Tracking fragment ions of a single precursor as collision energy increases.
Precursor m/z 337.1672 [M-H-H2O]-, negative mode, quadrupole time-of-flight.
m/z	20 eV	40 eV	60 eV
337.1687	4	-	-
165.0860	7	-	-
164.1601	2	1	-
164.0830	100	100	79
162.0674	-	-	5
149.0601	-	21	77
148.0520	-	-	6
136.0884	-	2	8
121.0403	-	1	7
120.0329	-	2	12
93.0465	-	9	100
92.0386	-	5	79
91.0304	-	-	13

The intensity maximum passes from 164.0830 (C8H10N3O-) at low energy to 93.0465 (C5H5N2-) at high energy.
{"formula": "C19H24N4O3", "name": "N-{[(2R,3S)-1-methyl-2-(1-methyl-1H-pyrazol-5-yl)piperidin-3-yl]methyl}-1,3-dioxaindane-4-carboxamide", "smiles": "CN1CCCC(CNC(=O)c2cccc3c2OCO3)C1c1ccnn1C"}
